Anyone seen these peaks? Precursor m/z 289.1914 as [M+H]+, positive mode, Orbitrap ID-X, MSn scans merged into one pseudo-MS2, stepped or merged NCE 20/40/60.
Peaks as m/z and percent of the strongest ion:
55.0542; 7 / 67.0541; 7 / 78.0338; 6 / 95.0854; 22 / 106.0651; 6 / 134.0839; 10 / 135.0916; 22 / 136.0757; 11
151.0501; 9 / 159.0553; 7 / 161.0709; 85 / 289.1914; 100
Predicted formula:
C17H24N2O2
Q: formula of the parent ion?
C17H25N2O2+
Write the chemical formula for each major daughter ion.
161.0709 C9H9N2O+; 136.0757 C8H10NO+; 135.0916 C8H11N2+; 134.0839 C8H10N2+; 95.0854 C7H11+
Which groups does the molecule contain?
amide, methoxy, pyridine
Enter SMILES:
COCC1(C(=O)Nc2cnc3c(c2)CCC3)CCCCC1
